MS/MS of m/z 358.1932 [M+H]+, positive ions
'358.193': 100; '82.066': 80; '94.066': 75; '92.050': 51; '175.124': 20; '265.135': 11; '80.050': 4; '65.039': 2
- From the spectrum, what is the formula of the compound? C20H24FN3O2
- Any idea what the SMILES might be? Cc1ccc(F)c(OCC(=O)NC2CCN(Cc3cccnc3)CC2)c1
- Instrument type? Bruker timsTOF Pro 2
- Energy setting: 20/40/60 eV combined
- Collision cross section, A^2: 190.3
